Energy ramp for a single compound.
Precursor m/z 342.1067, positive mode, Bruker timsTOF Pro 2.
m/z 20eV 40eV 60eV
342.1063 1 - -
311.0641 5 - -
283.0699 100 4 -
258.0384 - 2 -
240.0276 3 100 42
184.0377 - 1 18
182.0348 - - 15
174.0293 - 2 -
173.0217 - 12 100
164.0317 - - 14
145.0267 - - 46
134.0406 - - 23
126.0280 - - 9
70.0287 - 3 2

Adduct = [M+H]+
Formula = C15H14F3N3O3
Smiles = CNC(=O)C(C)NC(=O)c1cc(-c2ccccc2C(F)(F)F)on1
